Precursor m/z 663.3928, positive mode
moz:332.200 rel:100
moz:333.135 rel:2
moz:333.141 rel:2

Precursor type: [2M+H]+
Formula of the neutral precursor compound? C15H29N3O3S
Which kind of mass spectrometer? Bruker timsTOF Pro 2
Energy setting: 20 eV
Collision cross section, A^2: 258.6
